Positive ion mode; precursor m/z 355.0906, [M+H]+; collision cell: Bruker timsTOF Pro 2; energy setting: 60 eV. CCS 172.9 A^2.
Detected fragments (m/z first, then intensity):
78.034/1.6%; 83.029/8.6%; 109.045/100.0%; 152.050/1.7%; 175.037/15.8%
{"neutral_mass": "354.0827", "precursor_ion": "C16H14F3N2O4+", "fragments": "175.037 C8H6F3O+", "formula": "C16H13F3N2O4", "rdbe": "10", "groups": "carboxylic acid; amide; benzene ring; pyridine; trifluoromethyl", "smiles": "CN(Cc1ccccc1OC(F)(F)F)C(=O)c1ccc(C(=O)O)nc1"}
